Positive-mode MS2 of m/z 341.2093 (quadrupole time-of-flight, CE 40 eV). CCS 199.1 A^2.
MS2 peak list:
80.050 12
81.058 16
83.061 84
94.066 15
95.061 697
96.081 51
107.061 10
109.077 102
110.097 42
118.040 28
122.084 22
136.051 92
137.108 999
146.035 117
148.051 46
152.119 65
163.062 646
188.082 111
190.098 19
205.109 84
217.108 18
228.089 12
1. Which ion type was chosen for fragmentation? [M+H]+
2. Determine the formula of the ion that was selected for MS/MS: C18H25N6O+
3. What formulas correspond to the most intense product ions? 188.082 C10H10N3O+; 163.062 C7H7N4O+; 146.035 C7H4N3O+; 137.108 C8H13N2+; 95.061 C5H7N2+
4. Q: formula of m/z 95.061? C5H7N2+
5. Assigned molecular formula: C18H24N6O
6. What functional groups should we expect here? amide; pyridine; pyrazole
7. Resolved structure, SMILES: CC(C)C(NC(=O)c1cnc2c(cnn2C(C)C)c1)c1cnn(C)c1
